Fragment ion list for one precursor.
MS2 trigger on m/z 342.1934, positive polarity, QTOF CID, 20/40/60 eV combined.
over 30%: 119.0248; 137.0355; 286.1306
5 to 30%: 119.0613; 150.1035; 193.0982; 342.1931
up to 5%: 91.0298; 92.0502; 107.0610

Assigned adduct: [M+H]+. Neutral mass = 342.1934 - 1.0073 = 341.1861 Da.
Mass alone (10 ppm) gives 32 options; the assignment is C18H23N5O2, error +2.8 ppm, RDBE 10.
Fragment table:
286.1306 C14H16N5O2+, loss of butene (C4H8)
193.0982 C10H13N2O2+, loss of C8H11N3
150.1035 C8H12N3+, loss of C10H12N2O2
137.0355 C6H5N2O2+, loss of C12H19N3
119.0613 C7H7N2+, loss of C11H17N3O2
119.0248 C6H3N2O+, loss of C12H21N3O
91.0298 C5H3N2+, loss of C13H21N3O2
Fragmentation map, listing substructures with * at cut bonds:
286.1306 *Oc1ccc(NC(=O)N(C)Cc2cnn(CC#C)c2)cn1
193.0982 *C(=O)Nc1ccc(OCC(C)C)nc1
150.1035 *N(C)Cc1cnn(CC#C)c1
137.0355 *Oc1ccc(NC(*)=O)cn1
Confirmed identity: 3-methyl-1-[6-(2-methylpropoxy)pyridin-3-yl]-3-{[1-(prop-2-yn-1-yl)-1H-pyrazol-4-yl]methyl}urea, C18H23N5O2, C#CCn1cc(CN(C)C(=O)Nc2ccc(OCC(C)C)nc2)cn1
